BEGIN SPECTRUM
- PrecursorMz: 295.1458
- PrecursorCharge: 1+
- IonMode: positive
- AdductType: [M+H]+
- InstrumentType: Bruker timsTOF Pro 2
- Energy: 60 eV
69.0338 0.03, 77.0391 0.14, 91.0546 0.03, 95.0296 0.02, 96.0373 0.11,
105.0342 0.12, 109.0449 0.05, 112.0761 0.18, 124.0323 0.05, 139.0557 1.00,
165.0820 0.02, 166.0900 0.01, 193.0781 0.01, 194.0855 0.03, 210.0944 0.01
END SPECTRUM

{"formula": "C15H19FN2O3", "smiles": "COc1ccc(CC(=O)NCCNC(=O)C2CC2)cc1F"}
